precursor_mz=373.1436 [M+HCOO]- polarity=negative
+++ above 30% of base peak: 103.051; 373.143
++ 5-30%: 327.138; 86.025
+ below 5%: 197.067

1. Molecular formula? C15H24N2O4S
2. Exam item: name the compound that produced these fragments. 1-[2-(4-tert-butylbenzenesulfonyl)ethyl]-3-(2-hydroxyethyl)urea
3. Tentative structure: CC(C)(C)c1ccc(S(=O)(=O)CCNC(=O)NCCO)cc1
4. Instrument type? Bruker timsTOF Pro 2
5. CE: 20 eV
6. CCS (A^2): 181.0
